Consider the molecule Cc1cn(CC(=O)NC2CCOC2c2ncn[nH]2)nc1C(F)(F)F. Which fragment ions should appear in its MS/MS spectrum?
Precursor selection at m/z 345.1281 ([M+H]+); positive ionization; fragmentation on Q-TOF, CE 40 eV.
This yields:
95.062   6
96.020   20
96.056   7
108.057   10
110.072   57
116.032   6
120.057   13
125.083   20
137.083   65
138.068   18
143.042   32
145.058   8
147.068   6
149.083   18
155.093   6 (C6H11N4O+)
159.068   7
163.049   100 (C6H6F3N2+)
165.079   9
171.037   72
191.043   13 (C7H6F3N2O+)
Collision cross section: 168.6
